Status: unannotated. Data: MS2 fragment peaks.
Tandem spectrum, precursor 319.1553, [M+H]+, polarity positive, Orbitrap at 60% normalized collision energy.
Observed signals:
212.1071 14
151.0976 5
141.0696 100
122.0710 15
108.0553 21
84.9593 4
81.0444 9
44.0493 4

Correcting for [M+H]+, the parent compound comes out at 319.1553 - 1.0073 = 318.1480 Da.
Searched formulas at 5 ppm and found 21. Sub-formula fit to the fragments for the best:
C19H18N4O -0.1 ppm, 98%
C9H16F2N10O +1.1 ppm, 90%
C16H19FN4O2 -3.7 ppm, 98%
C8H21ClF2N8O -4.6 ppm, 69%
C12H15FN10 +4.7 ppm, 90%
Rather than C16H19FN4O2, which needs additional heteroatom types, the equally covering C19H18N4O is selected (-0.1 ppm, RDBE 13).
Diagnostic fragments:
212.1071 C14H14NO+, loss of C5H5N3
151.0976 C7H11N4+, loss of C12H8O
141.0696 C11H9+, loss of C8H10N4O
122.0710 C6H8N3+, loss of C13H11NO
108.0553 C5H6N3+, loss of C14H13NO
44.0493 C2H6N+, loss of C17H13N3O
Compound: O=C(Cc1cccc2ccccc12)NCCn1ccn2nccc12; Formula: C19H18N4O
